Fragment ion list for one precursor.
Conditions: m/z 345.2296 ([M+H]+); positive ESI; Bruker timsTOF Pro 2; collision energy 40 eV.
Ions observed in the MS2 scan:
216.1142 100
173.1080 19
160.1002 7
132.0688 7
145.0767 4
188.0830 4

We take [M+H]+, so the intact neutral weighs 345.2296 - 1.0073 = 344.2223 Da.
21 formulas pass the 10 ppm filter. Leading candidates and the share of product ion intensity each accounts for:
C10H30FN8O2P +2.9 ppm, 87%
C19H28N4O2 +3.2 ppm, 100%
C9H26F2N10O2 +4.3 ppm, 85%
C14H29ClN8 +5.7 ppm, 74%
We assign C19H28N4O2, which fits the MS/MS peaks best (+3.2 ppm; RDBE = 8).
Consistent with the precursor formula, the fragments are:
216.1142 C12H14N3O+, loss of C7H15NO
188.0830 C10H10N3O+, loss of C9H19NO
173.1080 C11H13N2+, loss of C8H16N2O2
160.1002 C10H12N2+, loss of C9H17N2O2
145.0767 C9H9N2+, loss of C10H20N2O2
132.0688 C8H8N2+, loss of C11H21N2O2
Pieces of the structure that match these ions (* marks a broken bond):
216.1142 *C(=O)NCCc1nc2ccccc2n1CC
188.0830 *C(=O)NCCc1nc2ccccc2n1*
173.1080 *CCc1nc2ccccc2n1CC
160.1002 *Cc1nc2ccccc2n1CC
The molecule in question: 2-ethyl-N-[2-(1-ethyl-1H-1,3-benzodiazol-2-yl)ethyl]-2-methylmorpholine-4-carboxamide (C19H28N4O2), SMILES n1(CC)c(CCNC(=O)N2CCOC(C)(CC)C2)nc2ccccc21.
